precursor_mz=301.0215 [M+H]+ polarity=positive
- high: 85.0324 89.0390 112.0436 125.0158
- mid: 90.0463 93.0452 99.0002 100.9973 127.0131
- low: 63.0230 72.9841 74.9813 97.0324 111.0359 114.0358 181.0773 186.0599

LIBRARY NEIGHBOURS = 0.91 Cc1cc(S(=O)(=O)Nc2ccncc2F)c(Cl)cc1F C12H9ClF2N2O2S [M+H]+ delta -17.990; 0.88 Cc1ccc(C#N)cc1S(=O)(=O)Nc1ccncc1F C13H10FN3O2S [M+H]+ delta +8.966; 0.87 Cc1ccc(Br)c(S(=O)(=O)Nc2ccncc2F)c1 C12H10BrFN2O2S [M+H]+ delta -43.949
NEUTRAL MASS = 300.0136
CANDIDATE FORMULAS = C12H10ClFN2O2S (+2.2 ppm), C11H10FN2O3PS (+2.8 ppm), C9H9Cl2F3N4 (-4.7 ppm), C12H12O5S2 (+5.4 ppm); 77 CHNOPSFCl formulas within 10 ppm
FORMULA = C12H10ClFN2O2S
SMILES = Cc1ccc(Cl)c(S(=O)(=O)Nc2ccncc2F)c1
INSTRUMENT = Bruker timsTOF Pro 2
COLLISION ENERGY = 60 eV
CCS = 163.7
